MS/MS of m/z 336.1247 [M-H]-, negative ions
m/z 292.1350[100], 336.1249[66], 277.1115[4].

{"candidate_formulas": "C15H22F3NO2S (-1.1 ppm), C20H19NO4 (+1.7 ppm), C10H17F6N5O (-5.2 ppm), C15H19F4NO3 (+5.5 ppm), C18H18F3NO2 (+8.9 ppm); 55 CHNOPSFCl formulas within 10 ppm", "formula": "C20H19NO4", "smiles": "COc1ccc2c(c1)C1(CC1)CN(C(=O)c1ccc(C(=O)O)cc1)C2", "instrument": "Bruker timsTOF Pro 2", "collision_energy": "stepped 20/40/60 eV", "ccs": "196.0"}
